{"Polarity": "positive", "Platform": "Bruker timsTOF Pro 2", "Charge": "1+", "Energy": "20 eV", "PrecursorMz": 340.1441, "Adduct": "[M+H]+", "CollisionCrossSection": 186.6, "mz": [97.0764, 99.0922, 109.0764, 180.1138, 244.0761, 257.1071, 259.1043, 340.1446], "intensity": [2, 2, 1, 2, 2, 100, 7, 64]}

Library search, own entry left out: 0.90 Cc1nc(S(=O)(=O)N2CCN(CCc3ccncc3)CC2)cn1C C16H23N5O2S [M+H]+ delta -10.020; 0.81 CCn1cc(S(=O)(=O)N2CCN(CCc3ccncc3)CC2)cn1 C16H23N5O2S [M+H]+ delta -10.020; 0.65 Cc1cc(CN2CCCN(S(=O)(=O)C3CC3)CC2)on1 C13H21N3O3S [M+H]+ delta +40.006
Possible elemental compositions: C14H21N5O3S (+0.9 ppm), C10H21N5O8 (-6.5 ppm), C14H18FN5O4 (+7.5 ppm), C9H19F2N9OS (-9.8 ppm); 50 CHNOPSFCl formulas within 10 ppm
So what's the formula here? C14H21N5O3S
Fragment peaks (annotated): 257.1071 C10H17N4O2S+
Best-matching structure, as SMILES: C#CCNC(=O)CN1CCN(S(=O)(=O)c2cnn(CC)c2)CC1
